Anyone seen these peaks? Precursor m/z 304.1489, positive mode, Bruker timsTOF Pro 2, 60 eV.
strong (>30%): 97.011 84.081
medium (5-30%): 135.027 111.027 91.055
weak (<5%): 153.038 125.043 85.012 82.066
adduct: [M+H]+
neutral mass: 303.1405
diagnostic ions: 84.081 = tetrahydropyridinium (piperidine type)
formula: C16H21N3OS
smiles: O=C(CCCc1cccs1)N1CCCC(n2cccn2)C1
name: 1-[3-(1H-pyrazol-1-yl)piperidin-1-yl]-4-(thiophen-2-yl)butan-1-one
